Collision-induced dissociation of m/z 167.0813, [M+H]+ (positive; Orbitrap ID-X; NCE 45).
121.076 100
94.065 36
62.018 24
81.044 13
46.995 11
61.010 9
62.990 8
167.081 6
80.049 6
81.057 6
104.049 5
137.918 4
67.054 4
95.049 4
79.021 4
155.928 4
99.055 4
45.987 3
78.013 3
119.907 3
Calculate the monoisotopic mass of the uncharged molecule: 166.0742. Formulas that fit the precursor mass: C8H10N2O2 (-1.2 ppm). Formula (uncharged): C8H10N2O2. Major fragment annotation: 121.076 C7H9N2+; 104.049 C7H6N+; 94.065 C6H8N+; 81.044 C4H5N2+; 80.049 C5H6N+. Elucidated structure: O=C(O)C1CCc2[nH]ncc2C1. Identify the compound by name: 4,5,6,7-Tetrahydro-1H-indazole-5-carboxylic acid.
